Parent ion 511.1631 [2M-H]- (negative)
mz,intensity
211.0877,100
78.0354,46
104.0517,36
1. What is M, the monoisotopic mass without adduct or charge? 256.0848
2. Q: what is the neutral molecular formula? C14H12N2O3
3. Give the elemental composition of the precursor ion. C28H23N4O6-
4. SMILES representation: O=C(NC(C(=O)O)c1ccccc1)c1ccncc1
5. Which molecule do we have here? (2S)-2-phenyl-2-[(pyridin-4-yl)formamido]acetic acid
6. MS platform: Bruker timsTOF Pro 2
7. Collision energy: 60 eV
8. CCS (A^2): 222.1
